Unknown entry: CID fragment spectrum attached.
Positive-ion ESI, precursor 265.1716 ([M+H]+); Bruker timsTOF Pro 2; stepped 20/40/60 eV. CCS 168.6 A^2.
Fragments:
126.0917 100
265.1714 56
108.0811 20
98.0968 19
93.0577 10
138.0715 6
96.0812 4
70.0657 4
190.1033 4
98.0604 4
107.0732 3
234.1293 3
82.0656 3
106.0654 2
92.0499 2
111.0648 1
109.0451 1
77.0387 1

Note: [M+H]+ assumed; M = 265.1716 - 1.0073 = 264.1643 Da.
9 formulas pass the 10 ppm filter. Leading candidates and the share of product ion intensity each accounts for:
C15H21FN2O +2.0 ppm, 97%
C12H22F2N2O2 -2.3 ppm, 69%
C18H20N2 +6.3 ppm, 35%
C10H24N4O2S +8.8 ppm, 72%
m/z 109.0451 fits C15H21FN2O (as C7H6F+) and rules out C10H24N4O2S.
Taking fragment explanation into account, C15H21FN2O ranks highest (+2.0 ppm; RDBE 6).
Annotated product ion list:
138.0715 C8H9FN+, loss of C7H13NO
126.0917 C7H12NO+, loss of C8H10FN
108.0811 C7H10N+, loss of C8H12FNO
98.0968 C6H12N+, loss of C9H10FNO
96.0812 C6H10N+, loss of C9H12FNO
93.0577 C6H7N+, loss of C9H15FNO
70.0657 C4H8N+, loss of C11H14FNO
Substructures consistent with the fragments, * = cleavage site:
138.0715 *Nc1ccc(F)c(CC)c1
126.0917 *C(=O)C1CCN(C)CC1
98.0968 *C1CCN(C)CC1
96.0812 *C1CCN(C)CC1
Match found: C15H21FN2O / N1(C)CCC(C(=O)Nc2ccc(F)c(CC)c2)CC1
